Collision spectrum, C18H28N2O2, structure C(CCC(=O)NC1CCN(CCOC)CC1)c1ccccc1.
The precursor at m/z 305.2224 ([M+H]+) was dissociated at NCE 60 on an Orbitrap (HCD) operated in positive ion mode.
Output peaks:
strong (>30%): 147.081 [C10H11O+] 142.123 [C8H16NO+] 110.097 [C7H12N+] 91.054 [C7H7+] 88.076 [C4H10NO+] 84.081 [C5H10N+] 59.049 [C3H7O+] 56.050 [C3H6N+]
